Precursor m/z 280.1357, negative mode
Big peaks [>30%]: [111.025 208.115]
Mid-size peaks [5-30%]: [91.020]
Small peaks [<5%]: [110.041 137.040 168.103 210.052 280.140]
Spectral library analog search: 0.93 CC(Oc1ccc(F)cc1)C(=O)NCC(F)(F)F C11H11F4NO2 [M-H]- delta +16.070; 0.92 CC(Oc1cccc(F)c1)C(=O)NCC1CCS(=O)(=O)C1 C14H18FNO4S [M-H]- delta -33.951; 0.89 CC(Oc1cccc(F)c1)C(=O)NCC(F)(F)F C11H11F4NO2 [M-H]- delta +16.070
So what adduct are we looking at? [M-H]-
What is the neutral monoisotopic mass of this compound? 281.1427
Which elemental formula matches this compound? C15H20FNO3
Which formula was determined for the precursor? C15H19FNO3-
Predicted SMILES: CC(Oc1cccc(F)c1)C(=O)NC(C)C1CCOC1
Which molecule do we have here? 2-(3-fluorophenoxy)-N-[1-(oxolan-3-yl)ethyl]propanamide
MS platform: Bruker timsTOF Pro 2
CE: 20/40/60 eV combined
Collision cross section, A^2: 165.1
